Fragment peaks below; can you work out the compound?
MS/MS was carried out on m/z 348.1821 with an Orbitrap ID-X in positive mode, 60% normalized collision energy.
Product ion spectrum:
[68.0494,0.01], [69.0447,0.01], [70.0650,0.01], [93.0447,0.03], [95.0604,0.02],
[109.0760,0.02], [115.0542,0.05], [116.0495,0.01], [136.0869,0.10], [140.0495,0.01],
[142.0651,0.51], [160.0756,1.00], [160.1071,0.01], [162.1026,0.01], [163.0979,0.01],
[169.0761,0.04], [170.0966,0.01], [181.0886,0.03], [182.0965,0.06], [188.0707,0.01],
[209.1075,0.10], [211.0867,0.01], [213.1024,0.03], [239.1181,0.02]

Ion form [M+H]+; neutral M computed as 348.1821 - 1.0073 = 347.1748.
5 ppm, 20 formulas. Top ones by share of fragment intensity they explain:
C20H21N5O +0.6 ppm, 99%
C17H22FN5O2 -2.7 ppm, 100%
C18H26N3O2P -4.1 ppm, 99%
C19H25NO5 +4.5 ppm, 81%
C19H26ClN3O -4.7 ppm, 93%
Tie-break: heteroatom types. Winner C20H21N5O (+0.6 ppm, RDBE 13); runner-up C17H22FN5O2 needs more element kinds.
Top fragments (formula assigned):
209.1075 C14H13N2+, loss of C6H9N3O
169.0761 C11H9N2+, loss of C9H13N3O
142.0651 C10H8N+, loss of C10H14N4O
136.0869 C7H10N3+, loss of C13H12N2O
Likely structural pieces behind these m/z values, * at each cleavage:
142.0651 *c1ccc2cc(C)ccc2n1
What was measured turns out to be Cc1ccc2nc(C(=O)N3CCN(c4ccnc(C)n4)CC3)ccc2c1, i.e. C20H21N5O.
